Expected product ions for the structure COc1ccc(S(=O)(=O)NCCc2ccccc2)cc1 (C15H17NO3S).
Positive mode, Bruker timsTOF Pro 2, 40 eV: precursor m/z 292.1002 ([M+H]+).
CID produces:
SHORT (up to 5%):
95.049 [C6H7O+] 120.082 [C8H10N+]
MEDIUM (5 to 30%):
79.054 [C6H7+] 103.054 [C8H7+] 123.044 171.012 [C7H7O3S+]
TALL (over 30%):
77.039 [C6H5+] 92.026 [C6H4O+] 105.070 [C8H9+] 107.050 [C7H7O+]
